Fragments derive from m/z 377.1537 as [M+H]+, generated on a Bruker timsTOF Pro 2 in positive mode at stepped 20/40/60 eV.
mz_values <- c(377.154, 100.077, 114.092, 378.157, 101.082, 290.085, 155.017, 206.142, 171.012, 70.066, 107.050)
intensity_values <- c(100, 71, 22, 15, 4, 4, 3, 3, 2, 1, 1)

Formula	C19H24N2O4S
Name	4-methoxy-N-[2-(morpholin-4-yl)ethyl]-N-phenylbenzene-1-sulfonamide
Smiles	COc1ccc(S(=O)(=O)N(CCN2CCOCC2)c2ccccc2)cc1
